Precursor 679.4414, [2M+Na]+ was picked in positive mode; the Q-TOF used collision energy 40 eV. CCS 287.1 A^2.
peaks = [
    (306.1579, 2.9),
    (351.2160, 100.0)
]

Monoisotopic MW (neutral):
328.2263
Predicted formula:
C19H28N4O
Translate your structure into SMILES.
CC(C)c1cc(C(=O)NC(C)C(c2ccccc2)N(C)C)nn1C
